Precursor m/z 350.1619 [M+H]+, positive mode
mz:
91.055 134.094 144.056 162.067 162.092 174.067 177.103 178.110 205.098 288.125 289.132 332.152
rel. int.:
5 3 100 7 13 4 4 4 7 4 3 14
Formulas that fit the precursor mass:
C19H19N5O2 (+2.1 ppm), C9H25FN5O6P (+5.7 ppm), C15H25ClFN3O3 (-6.4 ppm), C14H17F2N9 (-8.2 ppm); 55 CHNOPSFCl formulas within 10 ppm
Neutral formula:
C19H19N5O2
Note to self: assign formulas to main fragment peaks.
332.152 C19H18N5O+; 288.125 C17H14N5+; 205.098 C11H13N2O2+; 162.092 C10H12NO+; 144.056 C8H6N3+
Connectivity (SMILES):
O=C(Nc1cccc(N2CCOCC2)c1)c1cc(-n2cccn2)ccn1
Which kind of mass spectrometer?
Bruker timsTOF Pro 2
CE:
40 eV
CCS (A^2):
193.7
